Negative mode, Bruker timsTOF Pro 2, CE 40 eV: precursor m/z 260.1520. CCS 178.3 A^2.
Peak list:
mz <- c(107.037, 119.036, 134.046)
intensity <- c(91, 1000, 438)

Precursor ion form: [M-H]-
Formulas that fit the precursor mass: C13H19N5O (+1.2 ppm), C13H27NS2 (+3.0 ppm), C8H19F4N5 (+6.2 ppm); 7 CHNOPSFCl formulas within 10 ppm
What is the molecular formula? C13H19N5O
Top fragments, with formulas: 134.046 C5H4N5-; 119.036 C5H3N4-
Translate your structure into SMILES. CC1(C)CC(CNc2ccc3nncn3n2)CCO1
